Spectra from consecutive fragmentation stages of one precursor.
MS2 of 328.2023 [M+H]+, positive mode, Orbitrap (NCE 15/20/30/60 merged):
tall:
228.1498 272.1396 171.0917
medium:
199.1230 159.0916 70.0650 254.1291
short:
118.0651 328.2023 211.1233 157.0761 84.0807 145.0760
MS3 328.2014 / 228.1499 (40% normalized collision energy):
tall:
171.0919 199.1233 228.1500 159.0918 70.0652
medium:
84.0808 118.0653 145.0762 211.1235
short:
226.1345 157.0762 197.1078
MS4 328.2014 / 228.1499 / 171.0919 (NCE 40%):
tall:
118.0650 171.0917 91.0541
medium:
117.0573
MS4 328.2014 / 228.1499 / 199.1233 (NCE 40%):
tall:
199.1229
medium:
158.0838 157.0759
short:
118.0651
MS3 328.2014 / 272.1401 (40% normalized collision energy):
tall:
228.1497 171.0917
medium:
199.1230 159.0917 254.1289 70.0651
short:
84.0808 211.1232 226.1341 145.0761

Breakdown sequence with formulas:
C19H26N3O2+, minus C5H8O2 gives C14H18N3+, minus C3H7N gives C11H11N2+
C19H26N3O2+, minus C5H8O2 gives C14H18N3+, minus CH3N gives C13H15N2+
C19H26N3O2+, minus C4H8 gives C15H18N3O2+
{"formula": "C19H25N3O2", "name": "tert-Butyl 3-(4-phenyl-1H-imidazol-2-yl)piperidine-1-carboxylate", "smiles": "CC(C)(C)OC(=O)N1CCCC(c2ncc(-c3ccccc3)[nH]2)C1"}
